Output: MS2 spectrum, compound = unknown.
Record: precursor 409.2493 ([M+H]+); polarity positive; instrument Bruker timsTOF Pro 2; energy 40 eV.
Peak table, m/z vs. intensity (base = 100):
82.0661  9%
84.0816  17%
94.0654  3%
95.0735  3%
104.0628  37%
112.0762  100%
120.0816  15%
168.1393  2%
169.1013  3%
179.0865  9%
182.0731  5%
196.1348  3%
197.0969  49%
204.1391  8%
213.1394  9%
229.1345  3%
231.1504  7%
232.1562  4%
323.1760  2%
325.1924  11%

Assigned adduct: [M+H]+. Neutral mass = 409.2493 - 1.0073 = 408.2420 Da.
Got 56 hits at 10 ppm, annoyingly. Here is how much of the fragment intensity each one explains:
C18H32N8OS +0.1 ppm, 94%
C25H32N2O3 +1.8 ppm, 96%
C19H33N6O2P +4.3 ppm, 94%
C18H29FN8O2 +5.6 ppm, 94%
C20H30F2N6O -7.1 ppm, 89%
Of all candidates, C25H32N2O3 explains the product ions best (+1.8 ppm, RDBE 11).
Going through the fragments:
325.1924 C20H25N2O2+, loss of C5H8O
213.1394 C14H17N2+, loss of C11H16O3
197.0969 C14H13O+, loss of C11H20N2O2
179.0865 C14H11+, loss of C11H22N2O3
120.0816 C8H10N+, loss of C17H23NO3
112.0762 C6H10NO+, loss of C19H23NO2
104.0628 C8H8+, loss of C17H25N2O3
84.0816 C5H10N+, loss of C20H23NO3; tetrahydropyridinium (piperidine type)
82.0661 C5H8N+, loss of C20H25NO3
Bond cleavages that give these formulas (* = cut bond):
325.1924 *N1CCC(C(=O)NCc2ccc(COc3ccccc3)cc2)CC1
197.0969 *Cc1ccc(COc2ccccc2)cc1
120.0816 *Cc1ccc(CN*)cc1
104.0628 *Cc1ccc(C*)cc1
Pretty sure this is CC(C)(C)C(=O)N1CCC(C(=O)NCc2ccc(COc3ccccc3)cc2)CC1 - formula checks out as C25H32N2O3.
